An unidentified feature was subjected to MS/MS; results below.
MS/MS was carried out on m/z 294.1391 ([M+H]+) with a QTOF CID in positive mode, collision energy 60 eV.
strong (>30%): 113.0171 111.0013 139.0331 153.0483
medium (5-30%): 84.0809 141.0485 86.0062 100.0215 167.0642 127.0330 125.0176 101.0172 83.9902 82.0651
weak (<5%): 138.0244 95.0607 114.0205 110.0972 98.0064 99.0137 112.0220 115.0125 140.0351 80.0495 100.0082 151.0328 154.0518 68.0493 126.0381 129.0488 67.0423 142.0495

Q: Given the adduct [M+H]+, what is the neutral mass? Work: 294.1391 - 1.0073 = 293.1318 Da.
There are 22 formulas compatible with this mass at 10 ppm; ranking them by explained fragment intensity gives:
C10H20FN5O2S -1.2 ppm, 97%
C13H19N5OS +2.7 ppm, 97%
C11H24N3O2PS -2.9 ppm, 96%
C11H21FN3O3P +4.7 ppm, 84%
C12H21ClFN3O2 +4.1 ppm, 83%
Candidate C13H19N5OS preferred (+2.7 ppm, RDBE 7); candidates such as C10H20FN5O2S achieve the same coverage only with more heteroatom kinds.
Diagnostic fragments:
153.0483 C7H9N2S+, loss of C6H11N3O
141.0485 C6H9N2S+, loss of C7H11N3O
139.0331 C6H7N2S+, loss of C7H13N3O
113.0171 C4H5N2S+, loss of C9H15N3O
111.0013 C4H3N2S+, loss of C9H17N3O
86.0062 C3H4NS+, loss of C10H16N4O
84.0809 C5H10N+, loss of C8H10N4OS
Thus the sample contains 1-[1-(5-methyl-1,2,4-oxadiazol-3-yl)ethyl]-4-(1,3-thiazol-2-yl)-1,4-diazepane (C13H19N5OS), drawn as c1csc(N2CCCN(C(C)c3noc(C)n3)CC2)n1.
